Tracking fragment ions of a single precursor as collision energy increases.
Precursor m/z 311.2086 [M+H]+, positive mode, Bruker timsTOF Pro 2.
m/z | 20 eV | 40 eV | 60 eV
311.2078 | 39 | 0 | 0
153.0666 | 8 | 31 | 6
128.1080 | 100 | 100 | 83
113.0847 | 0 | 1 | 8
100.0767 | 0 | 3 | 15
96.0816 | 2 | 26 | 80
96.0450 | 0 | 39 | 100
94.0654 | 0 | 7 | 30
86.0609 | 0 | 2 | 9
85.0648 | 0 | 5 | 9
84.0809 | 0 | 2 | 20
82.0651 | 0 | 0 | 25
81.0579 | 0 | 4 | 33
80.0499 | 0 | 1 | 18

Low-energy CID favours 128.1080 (C7H14NO+), whereas high-energy CID favours 96.0450 (C5H6NO+).
Question: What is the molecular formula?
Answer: C15H26N4O3
Question: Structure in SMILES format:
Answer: COC1CC(CN(C)Cc2cn(C)c(=O)n(C)c2=O)N(C)C1
